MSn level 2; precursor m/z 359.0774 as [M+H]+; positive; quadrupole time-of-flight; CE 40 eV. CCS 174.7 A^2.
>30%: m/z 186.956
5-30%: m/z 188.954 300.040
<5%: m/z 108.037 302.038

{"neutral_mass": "358.0692", "fragments": "300.040 C13H16BrFNO+, 186.956 C7H5BrF+", "formula": "C15H20BrFN2O2", "groups": "amide; methoxy; tertiary amine; benzene ring; pyrrolidine; aryl fluoride; aryl bromide", "smiles": "CNC(=O)C1(COC)CCCN1Cc1ccc(F)c(Br)c1", "name": "1-[(3-bromo-4-fluorophenyl)methyl]-2-(methoxymethyl)-N-methylpyrrolidine-2-carboxamide"}
